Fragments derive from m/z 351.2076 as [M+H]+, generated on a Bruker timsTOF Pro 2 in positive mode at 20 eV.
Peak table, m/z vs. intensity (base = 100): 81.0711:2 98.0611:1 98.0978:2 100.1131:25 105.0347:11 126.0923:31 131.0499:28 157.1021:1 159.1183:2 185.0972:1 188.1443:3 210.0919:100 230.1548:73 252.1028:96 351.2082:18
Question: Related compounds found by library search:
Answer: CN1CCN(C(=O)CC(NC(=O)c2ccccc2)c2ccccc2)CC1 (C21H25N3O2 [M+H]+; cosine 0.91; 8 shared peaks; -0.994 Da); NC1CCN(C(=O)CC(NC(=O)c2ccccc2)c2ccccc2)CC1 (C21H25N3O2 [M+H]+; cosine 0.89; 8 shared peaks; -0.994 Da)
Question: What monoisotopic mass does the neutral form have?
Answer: 350.1994
Question: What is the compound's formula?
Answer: C22H26N2O2
Question: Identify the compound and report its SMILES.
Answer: C=C(C)CN(CC)C(=O)CC(NC(=O)c1ccccc1)c1ccccc1
Question: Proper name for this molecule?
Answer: N-ethyl-N-(2-methylprop-2-en-1-yl)-3-phenyl-3-(phenylformamido)propanamide
